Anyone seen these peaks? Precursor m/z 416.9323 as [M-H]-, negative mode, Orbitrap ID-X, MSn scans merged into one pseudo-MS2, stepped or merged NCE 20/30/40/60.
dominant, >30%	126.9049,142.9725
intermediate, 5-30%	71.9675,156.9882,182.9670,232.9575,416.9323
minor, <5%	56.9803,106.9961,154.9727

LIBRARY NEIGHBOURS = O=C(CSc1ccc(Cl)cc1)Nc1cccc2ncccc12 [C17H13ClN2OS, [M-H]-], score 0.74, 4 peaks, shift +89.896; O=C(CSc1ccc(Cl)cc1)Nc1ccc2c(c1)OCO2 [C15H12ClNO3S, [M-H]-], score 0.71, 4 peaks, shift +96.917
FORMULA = C14H12ClIN2OS
FRAGMENTS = 232.9575 C6H6IN2-, 156.9882 C7H6ClS-, 142.9725 C6H4ClS-, 126.9049 I-, 71.9675 C2OS-
DIAGNOSTIC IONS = 126.9049 = iodide
SMILES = Cc1cc(I)cnc1NC(=O)CSc1ccc(Cl)cc1
